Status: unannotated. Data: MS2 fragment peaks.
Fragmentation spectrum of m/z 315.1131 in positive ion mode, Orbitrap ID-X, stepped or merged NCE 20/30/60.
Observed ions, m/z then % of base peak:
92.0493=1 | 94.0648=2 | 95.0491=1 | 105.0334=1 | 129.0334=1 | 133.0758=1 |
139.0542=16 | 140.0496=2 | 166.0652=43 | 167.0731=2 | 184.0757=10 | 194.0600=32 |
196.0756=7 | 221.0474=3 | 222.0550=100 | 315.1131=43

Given [M+H]+, one obtains M = 315.1131 - 1.0073 = 314.1058 Da.
Entry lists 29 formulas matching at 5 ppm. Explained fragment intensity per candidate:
C11H16FN6O2P +0.6 ppm, 100%
C20H14N2O2 +0.9 ppm, 100%
C10H12F2N8O2 +2.2 ppm, 100%
C17H15FN2O3 -2.7 ppm, 100%
Rather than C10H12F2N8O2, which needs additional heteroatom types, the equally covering C20H14N2O2 is selected (+0.9 ppm, RDBE 15).
Which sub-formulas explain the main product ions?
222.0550 C14H8NO2+, loss of C6H7N
221.0474 C14H7NO2+, loss of C6H8N
196.0756 C13H10NO+, loss of C7H5NO
194.0600 C13H8NO+, loss of C7H7NO
166.0652 C12H8N+, loss of C8H7NO2
Putative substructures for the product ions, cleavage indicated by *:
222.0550 *C(=O)c1ccc2noc(-c3ccccc3)c2c1
221.0474 *C(=O)c1ccc2noc(-c3ccccc3)c2c1
196.0756 *c1ccc2noc(-c3ccccc3)c2c1
194.0600 *c1ccc2noc(-c3ccccc3)c2c1
The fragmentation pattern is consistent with C(=O)(Nc1ccccc1)c1ccc2noc(-c3ccccc3)c2c1, formula C20H14N2O2.
